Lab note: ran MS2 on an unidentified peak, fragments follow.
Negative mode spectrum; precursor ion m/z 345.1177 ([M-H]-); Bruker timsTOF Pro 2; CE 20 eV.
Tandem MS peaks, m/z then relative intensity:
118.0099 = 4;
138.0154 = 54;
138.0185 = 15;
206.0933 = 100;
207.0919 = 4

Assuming [M-H]-, subtracting the adduct gives 345.1177 + 1.0073 = 346.1250 Da for the neutral.
Of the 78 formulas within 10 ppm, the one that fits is C17H16F2N4O2 (+2.4 ppm, RDBE 11).
Observed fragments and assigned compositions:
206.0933 C10H12N3O2-, loss of C7H3F2N
138.0154 C7H2F2N-, loss of C10H13N3O2
118.0099 C7HFN-, loss of C10H14FN3O2
Putative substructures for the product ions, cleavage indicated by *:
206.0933 *C(=O)NCC1CCCOC1c1ccn[nH]1
138.0154 *c1c(F)cc(C#N)cc1F
The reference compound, N#Cc1cc(F)c(C(=O)NCC2CCCOC2c2ccn[nH]2)c(F)c1, has the formula C17H16F2N4O2.
